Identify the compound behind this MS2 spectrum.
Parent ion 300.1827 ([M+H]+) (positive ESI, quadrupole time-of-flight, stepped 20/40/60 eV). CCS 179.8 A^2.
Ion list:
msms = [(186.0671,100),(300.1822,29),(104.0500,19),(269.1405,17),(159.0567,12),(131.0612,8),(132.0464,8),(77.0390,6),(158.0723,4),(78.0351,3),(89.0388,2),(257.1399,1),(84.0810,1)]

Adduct [M+H]+ -> M = 300.1827 - 1.0073 = 299.1754 Da
Got 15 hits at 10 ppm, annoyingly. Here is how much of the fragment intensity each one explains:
C13H22FN5O2 -1.1 ppm, 37%
C8H23ClFN9 +1.8 ppm, 77%
C16H21N5O +2.7 ppm, 96%
C8H25N7O3S +4.9 ppm, 73%
C11H21F4N5 +7.1 ppm, 66%
Looks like C16H21N5O is the answer: fragments fit, +2.7 ppm, RDBE 9.
Assign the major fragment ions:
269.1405 C15H17N4O+, loss of methylamine (CH5N)
186.0671 C10H8N3O+, loss of C6H14N2
132.0464 C8H6NO+, loss of C8H16N4
104.0500 C7H6N+, loss of C9H16N4O
77.0390 C6H5+, loss of C10H17N5O; phenyl
Substructures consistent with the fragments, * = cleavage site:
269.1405 *C1CCN(C(=O)c2ccc(-n3cncn3)c(C)c2)CC1
186.0671 *C(=O)c1ccc(-n2cncn2)c(C)c1
Verdict: CNC1CCN(C(=O)c2ccc(-n3cncn3)c(C)c2)CC1 (formula C16H21N5O).
